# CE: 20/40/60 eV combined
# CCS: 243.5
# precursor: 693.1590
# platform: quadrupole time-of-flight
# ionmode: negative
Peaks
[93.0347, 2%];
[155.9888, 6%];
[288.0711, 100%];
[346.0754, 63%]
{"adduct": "[2M-H]-", "formula": "C17H17NO5S", "groups": "carboxylic acid; aniline nitrogen; sulfonamide; benzene ring", "smiles": "O=C(O)COc1ccc(S(=O)(=O)Nc2ccc3c(c2)CCC3)cc1"}
